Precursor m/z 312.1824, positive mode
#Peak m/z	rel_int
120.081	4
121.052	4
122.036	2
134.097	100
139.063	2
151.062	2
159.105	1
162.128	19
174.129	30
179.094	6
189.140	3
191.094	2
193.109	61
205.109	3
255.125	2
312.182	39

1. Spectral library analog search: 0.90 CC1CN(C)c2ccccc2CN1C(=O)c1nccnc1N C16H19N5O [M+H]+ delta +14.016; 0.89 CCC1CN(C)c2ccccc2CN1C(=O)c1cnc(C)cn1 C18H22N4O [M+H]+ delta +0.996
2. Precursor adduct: [M+H]+
3. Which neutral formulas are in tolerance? C14H30FNOS2 (-0.5 ppm), C17H21N5O (+1.6 ppm), C16H26ClN3O (-4.2 ppm), C16H25NO5 (+5.9 ppm); 20 CHNOPSFCl formulas within 10 ppm
4. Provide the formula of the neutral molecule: C17H21N5O
5. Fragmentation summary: 193.109 C9H13N4O+, 174.129 C12H16N+, 134.097 C9H12N+
6. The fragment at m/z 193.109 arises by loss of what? C8H9N
7. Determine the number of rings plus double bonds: 10
8. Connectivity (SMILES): CCC1CN(C)c2ccccc2CN1C(=O)c1nccnc1N
9. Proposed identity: 3-(3-ethyl-1-methyl-2,3,4,5-tetrahydro-1H-1,4-benzodiazepine-4-carbonyl)pyrazin-2-amine
10. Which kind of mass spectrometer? Bruker timsTOF Pro 2
11. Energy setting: 20 eV
12. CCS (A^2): 175.7
